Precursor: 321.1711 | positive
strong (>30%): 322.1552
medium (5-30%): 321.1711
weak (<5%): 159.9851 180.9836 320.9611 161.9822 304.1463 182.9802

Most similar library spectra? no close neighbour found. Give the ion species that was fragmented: [M+H]+. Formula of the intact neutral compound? C19H20N4O. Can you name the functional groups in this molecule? amide, secondary amine, benzene ring, piperidine, pyrazole. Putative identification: Niraparib. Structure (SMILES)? NC(=O)c1cccc2cn(-c3ccc(C4CCCNC4)cc3)nc12. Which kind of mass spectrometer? Orbitrap ID-X. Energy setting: 20% (normalized).
